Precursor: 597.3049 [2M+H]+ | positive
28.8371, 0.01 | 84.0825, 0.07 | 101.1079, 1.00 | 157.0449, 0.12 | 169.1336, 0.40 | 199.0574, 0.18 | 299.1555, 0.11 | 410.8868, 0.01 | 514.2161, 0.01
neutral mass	298.1493
formula	C15H20F2N2O2
fragments	169.1336 C9H17N2O+; 101.1079 C5H13N2+; 84.0825 C5H10N+
smiles	CC1CN(C(=O)CCCOc2ccc(F)cc2F)CCN1
instrument	Bruker timsTOF Pro 2
collision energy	60 eV
ccs	236.7
